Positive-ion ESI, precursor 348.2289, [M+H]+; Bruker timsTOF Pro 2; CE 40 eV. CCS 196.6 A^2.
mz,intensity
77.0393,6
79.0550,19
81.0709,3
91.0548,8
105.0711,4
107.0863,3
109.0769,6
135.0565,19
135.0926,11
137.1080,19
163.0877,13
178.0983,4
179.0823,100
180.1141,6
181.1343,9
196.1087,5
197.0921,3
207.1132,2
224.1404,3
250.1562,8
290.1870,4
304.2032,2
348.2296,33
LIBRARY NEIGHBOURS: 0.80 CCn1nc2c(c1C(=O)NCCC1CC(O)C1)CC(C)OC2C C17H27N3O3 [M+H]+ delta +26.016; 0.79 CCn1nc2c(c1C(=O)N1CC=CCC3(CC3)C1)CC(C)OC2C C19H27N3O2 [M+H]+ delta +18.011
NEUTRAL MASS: 347.2209
CANDIDATE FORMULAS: C19H29N3O3 (+2.1 ppm), C17H31F2N3S (+2.7 ppm), C17H26FN7 (-5.0 ppm), C24H29NO (-9.5 ppm); 20 CHNOPSFCl formulas within 10 ppm
FORMULA: C19H29N3O3
FRAGMENTS: 179.0823 C9H11N2O2+, 163.0877 C9H11N2O+, 137.1080 C8H13N2+, 135.0565 C7H7N2O+, 79.0550 C6H7+
SMILES: CCn1nc2c(c1C(=O)NC1CC3(CC(CO)C3)C1)CC(C)OC2C
